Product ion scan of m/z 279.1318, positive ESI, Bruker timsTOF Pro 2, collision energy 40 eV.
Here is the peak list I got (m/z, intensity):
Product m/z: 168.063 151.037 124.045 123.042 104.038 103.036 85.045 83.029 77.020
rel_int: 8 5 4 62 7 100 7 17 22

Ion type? [M+H]+. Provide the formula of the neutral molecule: C12H17F3N2O2. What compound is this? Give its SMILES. NC(=O)C1CCC(NC(=O)C2(C(F)(F)F)CCC2)C1.
